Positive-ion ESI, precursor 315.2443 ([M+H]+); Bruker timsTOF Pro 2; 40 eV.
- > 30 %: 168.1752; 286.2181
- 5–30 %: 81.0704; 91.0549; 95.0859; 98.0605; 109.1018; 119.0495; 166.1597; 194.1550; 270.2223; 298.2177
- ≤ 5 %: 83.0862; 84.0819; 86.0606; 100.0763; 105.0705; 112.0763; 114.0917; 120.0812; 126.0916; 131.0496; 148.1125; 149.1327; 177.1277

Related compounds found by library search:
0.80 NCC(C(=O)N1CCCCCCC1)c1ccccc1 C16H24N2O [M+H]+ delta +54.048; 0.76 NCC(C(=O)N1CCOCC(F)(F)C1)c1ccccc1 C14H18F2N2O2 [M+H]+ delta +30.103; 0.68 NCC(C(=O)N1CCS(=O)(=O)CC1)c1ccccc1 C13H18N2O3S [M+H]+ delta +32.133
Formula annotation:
C20H30N2O
Which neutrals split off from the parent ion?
H3N (ammonia) to 298.2177
Inferred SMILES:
NCC(C(=O)N1CCCC(C2CCCCC2)C1)c1ccccc1
